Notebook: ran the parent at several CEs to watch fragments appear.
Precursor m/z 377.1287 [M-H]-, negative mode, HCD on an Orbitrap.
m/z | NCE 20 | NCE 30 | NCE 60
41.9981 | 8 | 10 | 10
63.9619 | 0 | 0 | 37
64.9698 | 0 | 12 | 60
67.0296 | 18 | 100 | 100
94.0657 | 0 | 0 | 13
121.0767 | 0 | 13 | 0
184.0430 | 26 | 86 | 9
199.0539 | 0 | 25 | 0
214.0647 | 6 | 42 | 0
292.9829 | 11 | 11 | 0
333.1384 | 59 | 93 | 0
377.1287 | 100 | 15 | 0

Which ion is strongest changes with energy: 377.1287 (C17H21N4O4S-) at the low end, 67.0296 (C3H3N2-) at the high end.
Formula	C17H22N4O4S
Smiles	c1(S(=O)(=O)N2CCCC(n3cc(C(=O)O)cn3)C2)cccc(N(C)C)c1
